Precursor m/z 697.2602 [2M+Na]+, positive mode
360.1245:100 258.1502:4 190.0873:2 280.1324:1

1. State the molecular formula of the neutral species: C17H23NO4S
2. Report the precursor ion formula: C34H46N2NaO8S2+
3. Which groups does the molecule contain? amide, sulfone, alcohol, benzene ring
4. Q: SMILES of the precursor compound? CS(=O)(=O)CC1(CC(=O)N2CCc3ccccc3C2CO)CC1
5. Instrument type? Bruker timsTOF Pro 2
6. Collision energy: 20/40/60 eV combined
7. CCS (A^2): 255.7
